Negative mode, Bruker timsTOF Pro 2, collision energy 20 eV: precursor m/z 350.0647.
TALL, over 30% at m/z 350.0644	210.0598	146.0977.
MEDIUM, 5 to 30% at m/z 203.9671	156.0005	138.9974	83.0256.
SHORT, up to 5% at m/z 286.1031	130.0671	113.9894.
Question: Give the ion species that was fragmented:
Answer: [M-H]-
Question: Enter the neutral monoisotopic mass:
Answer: 351.0711
Question: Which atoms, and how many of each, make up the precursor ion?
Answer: C15H16N3O3S2-
Question: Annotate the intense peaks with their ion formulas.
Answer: 210.0598 C10H12NO2S-, 146.0977 C10H12N-, 138.9974 C5H3N2OS-
Question: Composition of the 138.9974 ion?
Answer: C5H3N2OS-
Question: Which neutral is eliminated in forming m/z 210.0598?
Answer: C5H4N2OS
Question: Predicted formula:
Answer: C15H17N3O3S2
Question: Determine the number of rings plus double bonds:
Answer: 9
Question: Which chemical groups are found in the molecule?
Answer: amide, aniline nitrogen, sulfonamide, benzene ring, thiazole
Question: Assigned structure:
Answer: CC(=O)Nc1ncc(S(=O)(=O)N2c3ccccc3CC2(C)C)s1
